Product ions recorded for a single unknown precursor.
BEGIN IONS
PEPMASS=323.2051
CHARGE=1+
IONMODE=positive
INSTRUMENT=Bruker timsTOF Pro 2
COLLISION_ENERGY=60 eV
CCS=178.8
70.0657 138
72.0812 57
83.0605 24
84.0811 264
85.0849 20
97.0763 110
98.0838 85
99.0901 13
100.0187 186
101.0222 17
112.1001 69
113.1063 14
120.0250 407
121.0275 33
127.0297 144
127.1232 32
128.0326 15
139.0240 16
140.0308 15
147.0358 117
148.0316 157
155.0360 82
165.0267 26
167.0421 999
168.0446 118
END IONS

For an [M+H]+ ion, the uncharged species has mass 323.2051 - 1.0073 = 322.1978 Da.
Even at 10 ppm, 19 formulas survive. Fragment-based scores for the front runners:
C12H22N10O +0.1 ppm, 30%
C17H24F2N4 +2.9 ppm, 83%
C9H23FN10O2 -3.5 ppm, 24%
C11H26N6O5 +4.2 ppm, 55%
C16H26N4O3 -8.3 ppm, 24%
Unlike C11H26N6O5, C17H24F2N4 can explain m/z 120.0250, namely as C7H3FN+.
The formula C17H24F2N4 best accounts for the observed fragments, at +2.9 ppm and RDBE 7.
Reading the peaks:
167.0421 C8H5F2N2+, loss of C9H20N2
147.0358 C8H4FN2+, loss of C9H21FN2
127.0297 C8H3N2+, loss of C9H22F2N2
120.0250 C7H3FN+, loss of C10H22FN3
100.0187 C7H2N+, loss of C10H23F2N3
98.0838 C5H10N2+, loss of C12H15F2N2
97.0763 C5H9N2+, loss of C12H16F2N2
84.0811 C5H10N+, loss of C12H15F2N3
70.0657 C4H8N+, loss of C13H17F2N3
Fragment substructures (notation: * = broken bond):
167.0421 *CNc1c(F)cc(C#N)cc1F
The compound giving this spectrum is 4-({2-[(4-ethylpiperazin-1-yl)methyl]propyl}amino)-3,5-difluorobenzonitrile, C17H24F2N4, SMILES CCN1CCN(CC(C)CNc2c(F)cc(C#N)cc2F)CC1.
